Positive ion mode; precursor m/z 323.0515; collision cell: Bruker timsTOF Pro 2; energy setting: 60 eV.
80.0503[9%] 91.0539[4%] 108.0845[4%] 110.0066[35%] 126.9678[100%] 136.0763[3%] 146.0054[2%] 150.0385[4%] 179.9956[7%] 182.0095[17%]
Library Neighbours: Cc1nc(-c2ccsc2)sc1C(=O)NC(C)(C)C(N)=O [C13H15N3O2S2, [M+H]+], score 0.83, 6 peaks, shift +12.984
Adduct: [M+H]+
Formula: C14H14N2O3S2
Smiles: Cc1nc(-c2cccs2)sc1C(=O)N1CCCC1C(=O)O
